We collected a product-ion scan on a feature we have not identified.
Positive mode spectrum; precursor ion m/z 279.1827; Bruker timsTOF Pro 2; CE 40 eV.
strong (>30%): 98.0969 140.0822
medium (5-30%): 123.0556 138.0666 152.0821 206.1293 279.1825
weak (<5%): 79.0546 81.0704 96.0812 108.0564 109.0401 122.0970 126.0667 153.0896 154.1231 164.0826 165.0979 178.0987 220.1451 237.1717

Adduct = [M+H]+
Neutral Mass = 278.1743
Precursor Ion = C14H23N4O2+
Fragments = 206.1293 C11H16N3O+; 140.0822 C6H10N3O+; 98.0969 C6H12N+
Formula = C14H22N4O2
Rdbe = 6
Groups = amide; methoxy; aniline nitrogen; piperidine; pyrimidine
Smiles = COc1nc(C)cc(NCC2CCN(C(C)=O)CC2)n1
